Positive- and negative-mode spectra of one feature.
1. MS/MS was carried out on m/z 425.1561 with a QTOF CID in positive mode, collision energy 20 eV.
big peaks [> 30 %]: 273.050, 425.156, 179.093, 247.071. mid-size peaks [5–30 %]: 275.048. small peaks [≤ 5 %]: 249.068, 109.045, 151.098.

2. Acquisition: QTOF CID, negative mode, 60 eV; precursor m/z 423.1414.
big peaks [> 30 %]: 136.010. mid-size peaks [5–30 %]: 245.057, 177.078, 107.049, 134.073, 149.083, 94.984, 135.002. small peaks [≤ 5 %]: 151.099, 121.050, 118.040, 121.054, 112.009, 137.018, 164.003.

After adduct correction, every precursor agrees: 424.1488 from 425.1561 as [M+H]+; 424.1487 from 423.1414 as [M-H]-.
MolecularFormula: C21H21FN6OS. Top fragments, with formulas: from the [M-H]- precursor, 245.057 C13H10FN2S-; 177.078 C8H9N4O-; 149.083 C7H9N4-; 135.002 C6H3N2S-; 134.073 C7H8N3-. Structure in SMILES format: Cc1nn(Cc2ccc(F)cc2)c2sc(C(=O)N3CCCCC3c3nc[nH]n3)cc12.
